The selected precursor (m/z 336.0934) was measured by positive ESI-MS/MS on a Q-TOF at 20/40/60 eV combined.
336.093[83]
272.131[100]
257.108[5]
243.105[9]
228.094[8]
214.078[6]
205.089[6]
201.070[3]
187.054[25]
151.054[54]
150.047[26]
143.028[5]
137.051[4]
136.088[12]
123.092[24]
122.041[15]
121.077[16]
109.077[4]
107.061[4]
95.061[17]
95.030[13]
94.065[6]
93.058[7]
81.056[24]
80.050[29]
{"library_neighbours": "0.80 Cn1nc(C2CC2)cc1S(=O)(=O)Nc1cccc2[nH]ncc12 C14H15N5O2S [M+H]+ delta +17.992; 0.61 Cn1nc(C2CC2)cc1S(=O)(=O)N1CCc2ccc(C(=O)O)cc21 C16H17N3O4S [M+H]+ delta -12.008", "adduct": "[M+H]+", "neutral_mass": "335.0852", "formula": "C14H14FN5O2S", "fragments": "187.054 C7H11N2O2S+, 150.047 C7H5FN3+, 121.077 C7H9N2+, 109.077 C6H9N2+, 95.061 C5H7N2+", "smiles": "Cn1nc(C2CC2)cc1S(=O)(=O)Nc1n[nH]c2cccc(F)c12"}
